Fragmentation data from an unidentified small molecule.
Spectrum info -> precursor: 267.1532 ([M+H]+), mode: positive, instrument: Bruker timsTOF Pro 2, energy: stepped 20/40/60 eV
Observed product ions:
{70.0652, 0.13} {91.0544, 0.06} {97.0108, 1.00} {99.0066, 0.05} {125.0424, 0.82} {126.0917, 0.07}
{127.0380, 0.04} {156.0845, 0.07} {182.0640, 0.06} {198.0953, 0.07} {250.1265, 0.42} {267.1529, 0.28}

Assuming [M+H]+, subtracting the adduct gives 267.1532 - 1.0073 = 266.1459 Da for the neutral.
Filtering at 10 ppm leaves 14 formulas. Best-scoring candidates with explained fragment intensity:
C11H23FN2O2S -1.9 ppm, 10%
C14H22N2OS +2.4 ppm, 97%
C11H20F2N2O3 +6.5 ppm, 7%
C7H19FN8S +8.2 ppm, 72%
Consensus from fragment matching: C14H22N2OS (+2.4 ppm error, RDBE 5).
Fragment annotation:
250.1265 C14H20NOS+, loss of ammonia (H3N)
126.0917 C7H12NO+, loss of C7H11NS
125.0424 C7H9S+, loss of C7H14N2O
97.0108 C5H5S+, loss of C9H18N2O
70.0652 C4H8N+, loss of C10H15NOS
Substructure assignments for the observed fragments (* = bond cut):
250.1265 *C1(CC(=O)N(C)C(C)Cc2cccs2)CCC1
126.0917 *N(C)C(=O)CC1(*)CCC1
125.0424 *C(C)Cc1cccs1
97.0108 *Cc1cccs1
Verdict: CC(Cc1cccs1)N(C)C(=O)CC1(N)CCC1 (formula C14H22N2OS).
